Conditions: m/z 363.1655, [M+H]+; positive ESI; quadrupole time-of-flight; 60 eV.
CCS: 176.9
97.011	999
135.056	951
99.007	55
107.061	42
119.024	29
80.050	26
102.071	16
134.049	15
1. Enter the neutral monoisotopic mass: 362.1577
2. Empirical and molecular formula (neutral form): C18H23FN4OS
3. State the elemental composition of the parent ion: C18H24FN4OS+
4. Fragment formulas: 135.056 C7H7N2O+; 97.011 C5H5S+
5. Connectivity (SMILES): Cc1cnccc1NC(=O)N(C)CC1CC(F)CN1Cc1cccs1
